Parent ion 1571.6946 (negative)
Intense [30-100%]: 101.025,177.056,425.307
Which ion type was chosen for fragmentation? [M-H]-
Provide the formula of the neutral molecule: C75H112O35
Annotate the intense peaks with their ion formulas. 177.056 C10H9O3-; 101.025 C4H5O3-
Identify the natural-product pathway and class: Terpenoids; Triterpenoids
Does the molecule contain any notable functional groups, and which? carboxylic acid, ester, alcohol, methoxy, glycoside, benzene ring
Structure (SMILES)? C1(OC2C(OC(=O)C=Cc3ccc(OC)cc3)C(C)OC(OC(=O)C34CCC(C)(C)CC3C3=CCC5C6(C)CC(O)C(OC7OC(CO)C(O)C(O)C7O)C(C)(C(=O)O)C6CCC5(C)C3(CO)CC4)C2OC2OC(C)C(OC3OCC(OC4OC(CO)C(O)C(O)C4O)C(O)C3O)C(O)C2O)OC(C)C(O)C(O)C1O
What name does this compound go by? Senegin III
Most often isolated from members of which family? Polygalaceae
Instrument: Orbitrap ID-X
Energy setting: stepped or merged NCE 20/45/60
